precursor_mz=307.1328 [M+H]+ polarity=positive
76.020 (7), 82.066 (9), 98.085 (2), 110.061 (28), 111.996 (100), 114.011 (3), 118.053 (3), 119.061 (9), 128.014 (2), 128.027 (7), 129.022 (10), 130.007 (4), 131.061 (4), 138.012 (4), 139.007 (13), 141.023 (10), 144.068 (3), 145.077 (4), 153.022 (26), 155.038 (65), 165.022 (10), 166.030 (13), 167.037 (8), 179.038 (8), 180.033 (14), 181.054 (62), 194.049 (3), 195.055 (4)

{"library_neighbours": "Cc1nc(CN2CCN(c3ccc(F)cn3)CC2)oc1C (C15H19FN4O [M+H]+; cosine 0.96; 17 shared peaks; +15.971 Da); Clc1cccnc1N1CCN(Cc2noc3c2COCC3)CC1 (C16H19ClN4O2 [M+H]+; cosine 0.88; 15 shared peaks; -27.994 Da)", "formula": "C15H19ClN4O", "smiles": "Cc1nc(CN2CCN(c3ccc(Cl)cn3)CC2)oc1C", "instrument": "Bruker timsTOF Pro 2", "collision_energy": "60 eV", "ccs": "174.2"}
